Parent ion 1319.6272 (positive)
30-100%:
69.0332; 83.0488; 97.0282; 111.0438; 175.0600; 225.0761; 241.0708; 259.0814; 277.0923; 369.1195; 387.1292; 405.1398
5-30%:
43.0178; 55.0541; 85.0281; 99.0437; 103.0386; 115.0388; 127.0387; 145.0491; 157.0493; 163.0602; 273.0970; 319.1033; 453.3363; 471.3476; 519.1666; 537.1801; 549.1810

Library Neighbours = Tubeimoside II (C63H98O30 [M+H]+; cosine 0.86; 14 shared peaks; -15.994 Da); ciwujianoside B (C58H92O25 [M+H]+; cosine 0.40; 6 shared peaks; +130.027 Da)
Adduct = [M+H]+
Formula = C63H98O29
Precursor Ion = C63H99O29+
Fragments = 405.1398 C17H25O11+; 277.0923 C11H17O8+; 111.0438 C6H7O2+
Class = Lipids and lipid-like molecules / Prenol lipids
Np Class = Terpenoids; Triterpenoids
Name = Tubeimoside 1
Smiles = OCC1OC(OC2C(O)CC3(C)C(CCC4(C)C3CC=C3C5CC(C)(C)CCC5(C(=O)OC5OCC(O)C(OC6OCC(O)C(O)C6O)C5OC5OC(C)C(O)C(O)C5O)C=CC34C)C2(C)C)C(OC2OCC(OC(=O)CC(C)(O)CC(=O)O)C(O)C2O)C(O)C1O
Reported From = Bolbostemma paniculatum
Instrument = Orbitrap ID-X, MSn scans merged into one pseudo-MS2
Collision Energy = stepped or merged NCE 15/20/40/60
